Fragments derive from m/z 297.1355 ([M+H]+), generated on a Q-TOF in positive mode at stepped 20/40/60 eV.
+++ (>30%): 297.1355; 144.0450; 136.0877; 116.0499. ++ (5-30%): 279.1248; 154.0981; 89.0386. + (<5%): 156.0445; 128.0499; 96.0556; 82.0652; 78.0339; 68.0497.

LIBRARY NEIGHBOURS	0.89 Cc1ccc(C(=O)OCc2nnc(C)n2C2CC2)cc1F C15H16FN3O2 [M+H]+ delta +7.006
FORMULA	C16H16N4O2
FRAGMENTS	144.0450 C9H6NO+, 136.0877 C7H10N3+, 116.0499 C8H6N+
GROUPS	ester, benzene ring, indole
SMILES	c1ccc(C(=O)OCc2nnc(C)n2C2CC2)c2[nH]ccc12
